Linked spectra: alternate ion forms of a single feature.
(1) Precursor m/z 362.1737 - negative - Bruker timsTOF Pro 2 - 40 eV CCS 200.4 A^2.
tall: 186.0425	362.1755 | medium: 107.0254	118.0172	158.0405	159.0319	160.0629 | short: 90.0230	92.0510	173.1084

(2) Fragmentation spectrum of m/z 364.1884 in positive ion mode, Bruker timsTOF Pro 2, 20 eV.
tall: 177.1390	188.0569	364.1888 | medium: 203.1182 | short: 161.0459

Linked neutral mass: 363.1810 from 362.1737 as [M-H]-, 363.1811 from 364.1884 as [M+H]+
{"formula": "C19H21N7O", "fragments": "from the [M-H]- precursor, 186.0425 C8H4N5O-; 173.1084 C11H13N2-; 160.0629 C7H6N5-; 92.0510 C6H6N-; 90.0230 C5H2N2-", "smiles": "n1ccnn1-c1ccc(NC(=O)N2CCC(c3ccc(C)nc3)CC2)cn1"}
